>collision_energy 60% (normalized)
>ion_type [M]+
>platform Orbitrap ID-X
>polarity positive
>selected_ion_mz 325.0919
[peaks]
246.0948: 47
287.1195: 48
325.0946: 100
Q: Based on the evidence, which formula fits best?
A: C14H19N3O2S2
Q: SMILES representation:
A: Cc1nn(CCNS(=O)(=O)C2CC2)c(C)c1-c1cccs1
